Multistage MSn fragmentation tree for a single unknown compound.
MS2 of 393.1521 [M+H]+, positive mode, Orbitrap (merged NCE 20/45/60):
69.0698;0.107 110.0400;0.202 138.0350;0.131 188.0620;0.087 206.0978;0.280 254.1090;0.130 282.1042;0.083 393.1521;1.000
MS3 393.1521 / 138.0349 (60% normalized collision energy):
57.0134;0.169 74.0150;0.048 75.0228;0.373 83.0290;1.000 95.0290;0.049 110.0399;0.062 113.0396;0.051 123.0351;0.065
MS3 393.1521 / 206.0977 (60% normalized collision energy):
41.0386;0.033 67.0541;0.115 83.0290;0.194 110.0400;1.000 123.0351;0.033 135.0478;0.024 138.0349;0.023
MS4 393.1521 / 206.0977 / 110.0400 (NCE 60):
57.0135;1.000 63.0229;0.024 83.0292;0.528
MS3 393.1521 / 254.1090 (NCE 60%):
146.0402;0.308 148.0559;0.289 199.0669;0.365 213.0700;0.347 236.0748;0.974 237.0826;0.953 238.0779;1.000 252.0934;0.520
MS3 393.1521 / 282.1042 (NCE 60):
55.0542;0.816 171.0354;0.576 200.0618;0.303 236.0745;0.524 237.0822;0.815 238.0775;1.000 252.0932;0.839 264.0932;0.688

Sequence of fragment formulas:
C22H19F2N4O+, minus C15H14FN3 gives C7H5FNO+
C22H19F2N4O+, minus C10H6FN3 gives C12H13FNO+, minus C6H8O gives C6H5FN+
C22H19F2N4O+, minus C7H6FNO gives C15H13FN3+
C22H19F2N4O+, minus C6H6FN gives C16H13FN3O+
- Provide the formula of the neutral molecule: C22H18F2N4O
- Canonical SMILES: N#Cc1cnc2ccc(F)cc2c1N1CCC(C(=O)Nc2ccc(F)cc2)CC1
